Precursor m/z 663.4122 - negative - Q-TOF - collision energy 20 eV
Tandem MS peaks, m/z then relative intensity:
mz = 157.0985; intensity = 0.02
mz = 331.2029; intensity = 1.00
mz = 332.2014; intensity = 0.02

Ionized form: [2M-H]-. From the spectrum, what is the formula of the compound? C19H28N2O3. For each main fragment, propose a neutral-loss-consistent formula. 331.2029 C19H27N2O3-. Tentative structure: CCCCc1ccc(CC(=O)N2CCC(C)(NCC(=O)O)C2)cc1.
